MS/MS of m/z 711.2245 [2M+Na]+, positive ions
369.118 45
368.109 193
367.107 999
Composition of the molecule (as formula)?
C18H17FN2O4
Ion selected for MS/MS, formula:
C36H34F2N4NaO8+
Which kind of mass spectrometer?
Bruker timsTOF Pro 2
Which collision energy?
20 eV
Collision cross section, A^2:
250.5
